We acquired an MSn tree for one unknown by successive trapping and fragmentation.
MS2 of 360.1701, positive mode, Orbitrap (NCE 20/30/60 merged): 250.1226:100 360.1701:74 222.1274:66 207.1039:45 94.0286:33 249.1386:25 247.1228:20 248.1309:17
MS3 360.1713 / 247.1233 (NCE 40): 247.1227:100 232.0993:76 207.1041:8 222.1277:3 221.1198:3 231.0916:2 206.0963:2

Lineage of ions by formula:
C22H22N3O2+, minus C5H7NO2 gives C17H15N2+
Question: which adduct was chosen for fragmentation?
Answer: [M+H]+
Question: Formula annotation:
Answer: C22H21N3O2
Question: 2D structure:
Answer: Cc1cc2c(cc1C)CN(c1cccc(C(=O)NN=Cc3ccco3)c1)C2
